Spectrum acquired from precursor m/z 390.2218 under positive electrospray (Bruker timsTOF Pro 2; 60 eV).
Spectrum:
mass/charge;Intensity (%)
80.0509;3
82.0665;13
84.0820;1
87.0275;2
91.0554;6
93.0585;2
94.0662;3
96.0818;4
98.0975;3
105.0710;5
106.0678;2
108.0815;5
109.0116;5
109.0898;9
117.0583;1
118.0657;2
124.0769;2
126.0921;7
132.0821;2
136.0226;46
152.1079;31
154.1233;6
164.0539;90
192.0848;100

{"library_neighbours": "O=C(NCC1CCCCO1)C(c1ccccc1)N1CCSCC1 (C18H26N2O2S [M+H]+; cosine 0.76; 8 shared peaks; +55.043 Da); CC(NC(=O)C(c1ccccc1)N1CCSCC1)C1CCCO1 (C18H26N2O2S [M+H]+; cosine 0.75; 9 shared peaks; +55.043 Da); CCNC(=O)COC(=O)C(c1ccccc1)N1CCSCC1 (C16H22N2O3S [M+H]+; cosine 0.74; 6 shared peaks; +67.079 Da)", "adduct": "[M+H]+", "formula": "C21H31N3O2S", "fragments": "192.0848 C11H14NS+; 164.0539 C9H10NS+; 154.1233 C9H16NO+; 152.1079 C9H14NO+; 126.0921 C7H12NO+; 109.0898 C7H11N+; 91.0554 C7H7+; 82.0665 C5H8N+", "groups": "amide; tertiary amine; thioether; benzene ring; piperidine", "smiles": "C1CN(C(C(=O)NC2CCN(C3CCOC3)CC2)c2ccccc2)CCS1"}
